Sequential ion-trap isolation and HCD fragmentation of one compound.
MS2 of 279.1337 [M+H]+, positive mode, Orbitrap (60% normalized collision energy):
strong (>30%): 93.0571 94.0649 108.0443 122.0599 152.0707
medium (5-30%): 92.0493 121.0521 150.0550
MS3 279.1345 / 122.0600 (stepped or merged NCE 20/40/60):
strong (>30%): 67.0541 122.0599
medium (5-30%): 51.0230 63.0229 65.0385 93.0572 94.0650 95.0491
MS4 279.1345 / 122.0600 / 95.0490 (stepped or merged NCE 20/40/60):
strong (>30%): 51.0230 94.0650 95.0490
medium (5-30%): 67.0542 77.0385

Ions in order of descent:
C14H19N2O4+, minus C7H11NO3 gives C7H8NO+, minus CHN gives C6H7O+
- Neutral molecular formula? C14H18N2O4
- Best-matching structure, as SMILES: COCc1cncc(C(=O)N2CCCC(C(=O)O)C2)c1
